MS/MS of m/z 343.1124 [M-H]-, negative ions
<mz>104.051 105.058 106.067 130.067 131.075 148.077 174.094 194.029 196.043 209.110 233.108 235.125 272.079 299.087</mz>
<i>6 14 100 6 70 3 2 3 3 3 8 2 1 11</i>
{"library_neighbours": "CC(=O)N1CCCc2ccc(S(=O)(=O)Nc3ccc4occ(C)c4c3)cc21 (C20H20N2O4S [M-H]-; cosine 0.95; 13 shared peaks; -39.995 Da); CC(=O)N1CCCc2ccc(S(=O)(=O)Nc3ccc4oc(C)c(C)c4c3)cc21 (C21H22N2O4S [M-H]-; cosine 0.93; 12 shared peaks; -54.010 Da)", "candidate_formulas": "C18H20N2O3S (+0.6 ppm), C16H22F2N2S2 (+1.2 ppm), C15H21FN2O4S (-2.7 ppm), C13H20F4N2O2S (+4.4 ppm), C13H18F2N6OS (-9.9 ppm); 79 CHNOPSFCl formulas within 10 ppm", "formula": "C18H20N2O3S", "smiles": "CC(=O)N1CCCc2ccc(S(=O)(=O)Nc3ccc(C)cc3)cc21", "name": "1-acetyl-N-(4-methylphenyl)-1,2,3,4-tetrahydroquinoline-7-sulfonamide", "instrument": "Bruker timsTOF Pro 2", "collision_energy": "60 eV", "ccs": "182.7"}
